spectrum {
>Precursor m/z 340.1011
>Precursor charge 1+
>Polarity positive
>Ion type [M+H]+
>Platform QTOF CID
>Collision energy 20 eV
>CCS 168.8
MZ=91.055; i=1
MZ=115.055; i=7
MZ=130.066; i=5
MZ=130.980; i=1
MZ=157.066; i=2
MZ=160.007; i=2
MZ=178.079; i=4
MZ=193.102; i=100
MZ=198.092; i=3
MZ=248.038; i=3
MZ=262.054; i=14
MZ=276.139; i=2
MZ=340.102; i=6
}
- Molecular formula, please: C19H17NO3S
- Product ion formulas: 262.054 C13H12NO3S+; 193.102 C15H13+; 178.079 C14H10+; 130.066 C9H8N+; 115.055 C9H7+
- Can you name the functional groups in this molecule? sulfonamide; benzene ring; furan
- Annotated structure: O=S(=O)(c1ccco1)N1Cc2ccccc2C(c2ccccc2)C1
